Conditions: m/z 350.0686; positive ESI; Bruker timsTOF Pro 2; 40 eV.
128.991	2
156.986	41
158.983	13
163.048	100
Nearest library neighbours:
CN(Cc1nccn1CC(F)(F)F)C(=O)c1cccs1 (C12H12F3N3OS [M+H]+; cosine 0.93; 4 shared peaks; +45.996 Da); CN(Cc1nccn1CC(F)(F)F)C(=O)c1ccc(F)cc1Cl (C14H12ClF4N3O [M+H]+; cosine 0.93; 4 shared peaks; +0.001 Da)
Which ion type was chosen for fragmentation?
[M+H]+
Neutral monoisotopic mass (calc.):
349.0605
Formula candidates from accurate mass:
C10H14ClFN7O2P (-1.7 ppm), C14H12ClF4N3O (+2.4 ppm), C15H18Cl2FNO3 (-9.9 ppm); 100 CHNOPSFCl formulas within 10 ppm
Which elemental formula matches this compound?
C14H12ClF4N3O
Q: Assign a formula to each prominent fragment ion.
163.048 C6H6F3N2+; 156.986 C7H3ClFO+
Common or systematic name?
4-chloro-2-fluoro-N-methyl-N-{[1-(2,2,2-trifluoroethyl)-1H-imidazol-2-yl]methyl}benzamide
Structure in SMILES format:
CN(Cc1nccn1CC(F)(F)F)C(=O)c1ccc(Cl)cc1F
